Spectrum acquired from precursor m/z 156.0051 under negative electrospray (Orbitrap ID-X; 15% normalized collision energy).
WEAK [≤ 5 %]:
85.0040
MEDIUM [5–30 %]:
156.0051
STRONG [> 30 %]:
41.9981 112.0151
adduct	[M-H]-
formula	C4H3N3O4
fragments	112.0151 C3H2N3O2-, 41.9981 CNO-
groups	carboxylic acid
smiles	O=C(O)c1nc(=O)[nH]c(=O)[nH]1
name	Oxonic Acid
